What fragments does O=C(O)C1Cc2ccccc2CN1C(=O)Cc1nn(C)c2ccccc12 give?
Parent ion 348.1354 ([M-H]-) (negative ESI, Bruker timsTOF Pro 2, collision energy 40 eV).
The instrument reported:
strong (above 30% of base peak): 176.072 [C10H10NO2-]
medium (5-30%): 105.070 [C8H9-]; 130.066 [C9H8N-]
weak (below 5%): 103.055 [C8H7-]; 132.081 [C9H10N-]
Collision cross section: 189.1
